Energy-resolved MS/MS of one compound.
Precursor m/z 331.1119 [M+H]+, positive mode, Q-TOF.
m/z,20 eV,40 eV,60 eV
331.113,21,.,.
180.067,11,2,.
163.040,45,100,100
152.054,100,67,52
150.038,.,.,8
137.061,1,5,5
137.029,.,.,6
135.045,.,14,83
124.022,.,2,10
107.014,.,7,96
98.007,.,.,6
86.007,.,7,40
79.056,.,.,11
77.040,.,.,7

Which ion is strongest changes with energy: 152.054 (C8H10NS+) at the low end, 163.040 (C9H7O3+) at the high end.
Question: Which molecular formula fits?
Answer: C17H18N2O3S
Question: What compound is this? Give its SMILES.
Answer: O=C(NC1(c2nccs2)CCCC1)c1ccc2c(c1)OCCO2
Question: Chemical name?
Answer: N-[1-(1,3-thiazol-2-yl)cyclopentyl]-2,3-dihydro-1,4-benzodioxine-6-carboxamide
